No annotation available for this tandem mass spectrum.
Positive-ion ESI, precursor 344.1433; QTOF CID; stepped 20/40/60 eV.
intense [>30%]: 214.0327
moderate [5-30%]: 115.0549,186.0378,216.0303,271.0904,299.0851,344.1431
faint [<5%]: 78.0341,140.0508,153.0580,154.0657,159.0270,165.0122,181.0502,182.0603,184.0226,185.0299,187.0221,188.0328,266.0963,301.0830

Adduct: [M+H]+
Neutral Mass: 343.1354
Precursor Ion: C18H22N3O2S+
Fragments: 299.0851 C16H15N2O2S+, 271.0904 C15H15N2OS+, 214.0327 C12H8NOS+, 186.0378 C11H8NS+, 185.0299 C11H7NS+
Formula: C18H21N3O2S
Groups: amide; benzene ring; pyridine
Smiles: C(C)NC(=O)CN(CC)C(=O)c1cccnc1Sc1ccccc1
